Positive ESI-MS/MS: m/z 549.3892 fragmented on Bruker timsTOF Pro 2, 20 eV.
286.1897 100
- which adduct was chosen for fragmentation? [2M+Na]+
- Determine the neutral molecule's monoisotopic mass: 263.1998
- Composition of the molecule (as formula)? C15H25N3O
- Determine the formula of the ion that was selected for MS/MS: C30H50N6NaO2+
